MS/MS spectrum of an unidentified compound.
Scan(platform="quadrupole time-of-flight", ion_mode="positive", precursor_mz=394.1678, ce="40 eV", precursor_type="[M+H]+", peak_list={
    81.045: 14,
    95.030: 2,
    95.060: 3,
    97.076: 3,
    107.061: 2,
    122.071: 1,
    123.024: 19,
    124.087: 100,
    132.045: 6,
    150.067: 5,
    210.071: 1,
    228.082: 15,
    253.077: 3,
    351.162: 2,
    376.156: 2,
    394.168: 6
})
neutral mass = 393.1601
formula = C21H20FN5O2
smiles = O=C(Nc1cccc(CNC(=O)N2CCn3cncc3C2)c1)c1cccc(F)c1
